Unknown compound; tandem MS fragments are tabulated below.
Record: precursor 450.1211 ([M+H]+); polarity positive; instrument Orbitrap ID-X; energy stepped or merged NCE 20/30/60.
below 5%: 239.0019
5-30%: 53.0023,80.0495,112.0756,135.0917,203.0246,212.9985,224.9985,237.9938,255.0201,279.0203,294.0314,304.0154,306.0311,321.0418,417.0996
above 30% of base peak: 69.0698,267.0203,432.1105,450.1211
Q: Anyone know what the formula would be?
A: C19H21Cl2N7O2
Q: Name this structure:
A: JAK/HDAC-IN-1
Q: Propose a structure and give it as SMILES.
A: O=C(CCCCCn1cc(Nc2ncc(Cl)c(Nc3ccc(Cl)cc3)n2)cn1)NO
